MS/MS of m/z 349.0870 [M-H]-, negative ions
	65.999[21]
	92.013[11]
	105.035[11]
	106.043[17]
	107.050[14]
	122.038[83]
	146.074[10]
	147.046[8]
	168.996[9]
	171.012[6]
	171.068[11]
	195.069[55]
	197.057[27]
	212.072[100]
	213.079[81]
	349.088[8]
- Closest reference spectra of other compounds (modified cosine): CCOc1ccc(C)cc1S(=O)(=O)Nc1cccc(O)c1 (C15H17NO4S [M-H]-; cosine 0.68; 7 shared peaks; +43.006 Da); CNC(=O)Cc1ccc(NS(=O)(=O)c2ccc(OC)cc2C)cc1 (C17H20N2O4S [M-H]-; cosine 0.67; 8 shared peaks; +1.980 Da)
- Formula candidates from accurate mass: C16H18N2O5S (+1.8 ppm), C13H25ClF2O2S2 (-2.8 ppm), C14H20FO7P (+3.5 ppm), C8H14F4N6O5 (-5.4 ppm); 113 CHNOPSFCl formulas within 10 ppm
- Which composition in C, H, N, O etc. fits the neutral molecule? C16H18N2O5S
- 2D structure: CNC(=O)COc1cccc(NS(=O)(=O)c2cc(C)ccc2O)c1
- MS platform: Bruker timsTOF Pro 2
- Collision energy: 40 eV
- Collision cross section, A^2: 179.6
